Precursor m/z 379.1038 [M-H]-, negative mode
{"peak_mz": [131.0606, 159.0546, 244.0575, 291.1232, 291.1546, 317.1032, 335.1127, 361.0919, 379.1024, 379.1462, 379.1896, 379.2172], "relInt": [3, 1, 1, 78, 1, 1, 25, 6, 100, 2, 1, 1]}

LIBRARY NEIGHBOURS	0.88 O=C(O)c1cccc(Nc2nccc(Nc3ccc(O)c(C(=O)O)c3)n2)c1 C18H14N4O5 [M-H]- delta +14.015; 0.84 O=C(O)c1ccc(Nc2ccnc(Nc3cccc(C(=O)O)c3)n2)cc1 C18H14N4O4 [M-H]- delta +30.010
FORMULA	C19H16N4O5
SMILES	O=C(O)Cc1ccc(Nc2nccc(Nc3ccc(O)c(C(=O)O)c3)n2)cc1
NAME	5-))2-)4-(Carboxymethyl)anilino(pyrimidin-4-yl(amino(-2-hydroxybenzoic acid
INSTRUMENT	Orbitrap ID-X
COLLISION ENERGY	NCE 20%
